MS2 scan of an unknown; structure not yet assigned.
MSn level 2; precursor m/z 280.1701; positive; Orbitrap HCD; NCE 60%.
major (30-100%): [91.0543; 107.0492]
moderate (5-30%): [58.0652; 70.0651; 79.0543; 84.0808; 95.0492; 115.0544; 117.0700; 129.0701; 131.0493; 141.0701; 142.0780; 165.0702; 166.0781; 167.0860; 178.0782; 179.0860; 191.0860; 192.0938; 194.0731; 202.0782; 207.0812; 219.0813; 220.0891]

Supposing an [M+H]+ ion, M works out to 280.1701 - 1.0073 = 279.1628 Da.
Mass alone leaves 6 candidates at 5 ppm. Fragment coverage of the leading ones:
C19H21NO +1.8 ppm, 94%
C16H22FNO2 -2.3 ppm, 69%
C9H19F2N7O +3.3 ppm, 46%
Best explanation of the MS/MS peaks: C19H21NO (+1.8 ppm, RDBE 10).
The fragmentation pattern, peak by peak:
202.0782 C16H10+, loss of C3H12NO
141.0701 C11H9+, loss of C8H13NO
117.0700 C9H9+, loss of C10H13NO
115.0544 C9H7+, loss of C10H15NO
107.0492 C7H7O+, loss of C12H15N
91.0543 C7H7+, loss of C12H15NO; benzyl/tropylium
84.0808 C5H10N+, loss of C14H12O
79.0543 C6H7+, loss of C13H15NO
58.0652 C3H8N+, loss of C16H14O; dimethyliminium
Compound: doxepin. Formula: C19H21NO. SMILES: CN(C)CCC=C1c2ccccc2COc2ccccc21.
Based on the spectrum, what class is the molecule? Benzoxepines / Dibenzoxepines
